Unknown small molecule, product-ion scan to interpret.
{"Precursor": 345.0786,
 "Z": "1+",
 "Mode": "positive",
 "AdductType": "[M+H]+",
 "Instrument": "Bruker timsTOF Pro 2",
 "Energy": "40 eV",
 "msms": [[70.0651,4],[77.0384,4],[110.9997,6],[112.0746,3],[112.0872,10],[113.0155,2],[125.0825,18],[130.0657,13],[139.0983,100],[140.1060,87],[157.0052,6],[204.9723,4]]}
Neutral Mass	344.0710
Precursor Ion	C13H18ClN4O3S+
Fragments	139.0983 C6H11N4+, 125.0825 C5H9N4+, 112.0872 C5H10N3+, 110.9997 C6H4Cl+, 77.0384 C6H5+
Diagnostic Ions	77.0384 = phenyl
Formula	C13H17ClN4O3S
Rdbe	7
Groups	methoxy, aniline nitrogen, sulfonamide, benzene ring, aryl chloride
Smiles	COc1cc(Cl)ccc1S(=O)(=O)Nc1nc(C(C)C)nn1C
